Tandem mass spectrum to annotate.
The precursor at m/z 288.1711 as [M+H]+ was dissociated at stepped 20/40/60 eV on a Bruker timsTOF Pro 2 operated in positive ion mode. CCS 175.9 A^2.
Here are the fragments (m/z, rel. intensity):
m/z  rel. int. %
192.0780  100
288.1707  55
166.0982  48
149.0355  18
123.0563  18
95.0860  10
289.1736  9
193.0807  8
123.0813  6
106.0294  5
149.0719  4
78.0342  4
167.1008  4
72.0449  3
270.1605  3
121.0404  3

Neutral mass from [M+H]+: 288.1711 - 1.0073 = 287.1638 Da.
Accurate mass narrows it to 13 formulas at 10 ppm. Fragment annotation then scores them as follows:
C7H23FN7O2P +1.2 ppm, 68%
C16H21N3O2 +1.6 ppm, 90%
C13H22FN3O3 -2.4 ppm, 37%
C11H22ClN7 +4.5 ppm, 13%
C9H18FN9O +6.9 ppm, 43%
Fragment-based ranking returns C16H21N3O2; error = +1.6 ppm, RDBE = 8.
Given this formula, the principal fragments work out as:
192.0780 C9H10N3O2+, loss of C7H12
166.0982 C8H12N3O+, loss of C8H10O
149.0719 C8H9N2O+, loss of C8H13NO
149.0355 C7H5N2O2+, loss of C9H17N
123.0813 C8H11O+, loss of C8H11N3O
123.0563 C6H7N2O+, loss of C10H15NO
106.0294 C6H4NO+, loss of C10H18N2O
95.0860 C7H11+, loss of C9H11N3O2
78.0342 C5H4N+, loss of C11H18N2O2
Which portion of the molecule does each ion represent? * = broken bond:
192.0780 *C(=O)Nc1ccc(C(=O)N(C)C)cn1
166.0982 *Nc1ccc(C(=O)N(C)C)cn1
149.0719 *c1ccc(C(=O)N(C)C)cn1
149.0355 *C(=O)Nc1ccc(C(*)=O)cn1
Assigned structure CN(C)C(=O)c1ccc(NC(=O)CC2=CCCCC2)nc1; molecular formula C16H21N3O2.
